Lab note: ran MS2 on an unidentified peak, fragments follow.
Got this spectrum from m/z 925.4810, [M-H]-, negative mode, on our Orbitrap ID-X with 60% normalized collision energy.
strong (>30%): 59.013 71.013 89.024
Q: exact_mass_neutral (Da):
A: 926.4875
Q: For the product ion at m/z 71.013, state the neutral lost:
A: C44H70O16
Q: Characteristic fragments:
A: 59.013 = acetate or sugar cross-ring ion
Q: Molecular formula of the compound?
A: C47H74O18
Q: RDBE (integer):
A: 11
Q: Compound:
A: Chikusetsusaponin-Ib
Q: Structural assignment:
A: CC1(C)CCC2(C(=O)O)CCC3(C)C(=CCC4C5(C)CCC(OC6OC(C(=O)OC7OC(CO)C(O)C(O)C7O)C(OC7OC(CO)C(O)C7O)C(O)C6O)C(C)(C)C5CCC43C)C2C1
